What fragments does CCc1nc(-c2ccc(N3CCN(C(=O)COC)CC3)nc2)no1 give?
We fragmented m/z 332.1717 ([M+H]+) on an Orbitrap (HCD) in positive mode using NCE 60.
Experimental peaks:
45.0335 (I=69)
56.0494 (I=31)
57.0334 (I=12)
68.0494 (I=7)
82.0650 (I=20)
116.0706 (I=42)
135.0665 (I=14)
136.0506 (I=7)
146.0715 (I=8)
147.0665 (I=8)
159.0667 (I=12)
161.0822 (I=100)
162.0663 (I=24)
173.0823 (I=7)
187.0980 (I=34)
188.0818 (I=12)
202.1088 (I=15)
204.1247 (I=9)
217.1088 (I=36)
243.1242 (I=13)
